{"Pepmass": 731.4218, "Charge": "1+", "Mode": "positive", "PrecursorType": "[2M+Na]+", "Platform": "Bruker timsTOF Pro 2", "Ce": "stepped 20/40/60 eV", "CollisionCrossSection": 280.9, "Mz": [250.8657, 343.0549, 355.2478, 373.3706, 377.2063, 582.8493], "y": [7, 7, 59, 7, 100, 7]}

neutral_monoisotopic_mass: 354.2168. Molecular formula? C19H26N6O.
